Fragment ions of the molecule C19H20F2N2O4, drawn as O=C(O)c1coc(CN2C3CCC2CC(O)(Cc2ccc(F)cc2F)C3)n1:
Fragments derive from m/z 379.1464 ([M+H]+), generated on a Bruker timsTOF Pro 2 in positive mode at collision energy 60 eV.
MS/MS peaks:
**tall** 127.0359
**medium** 79.0545, 141.0515, 153.0511, 191.0674, 266.1358
**short** 77.0389, 96.0814, 98.0605, 105.0704, 122.0967, 141.0152, 171.0606, 177.0517, 219.0993
Collision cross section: 185.8
